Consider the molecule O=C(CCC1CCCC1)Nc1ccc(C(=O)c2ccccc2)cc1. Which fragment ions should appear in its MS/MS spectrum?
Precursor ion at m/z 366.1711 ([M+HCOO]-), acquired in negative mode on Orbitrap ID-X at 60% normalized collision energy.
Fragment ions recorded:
tall (above 30% of base peak): 196.0758 320.1646
medium (5-30%): 44.9977
short (below 5%): 197.0597
